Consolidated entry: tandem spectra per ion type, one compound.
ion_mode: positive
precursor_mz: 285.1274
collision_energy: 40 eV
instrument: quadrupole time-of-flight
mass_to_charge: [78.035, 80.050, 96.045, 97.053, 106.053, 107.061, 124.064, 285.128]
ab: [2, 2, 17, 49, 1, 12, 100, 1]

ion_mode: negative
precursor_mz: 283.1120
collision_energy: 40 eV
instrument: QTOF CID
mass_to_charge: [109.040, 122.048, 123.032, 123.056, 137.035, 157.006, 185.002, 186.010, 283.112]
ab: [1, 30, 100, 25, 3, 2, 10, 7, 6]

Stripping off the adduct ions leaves 284.1201 from 285.1274 as [M+H]+, 284.1193 from 283.1120 as [M-H]-.
Question: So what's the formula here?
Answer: C13H20N2O3S
Question: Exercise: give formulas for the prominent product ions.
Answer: from the [M+H]+ precursor, 124.064 C6H8N2O+; 107.061 C6H7N2+; 96.045 C5H6NO+
Question: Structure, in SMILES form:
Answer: Cc1cc(NS(=O)(=O)CCC2CCCC2)c[nH]c1=O
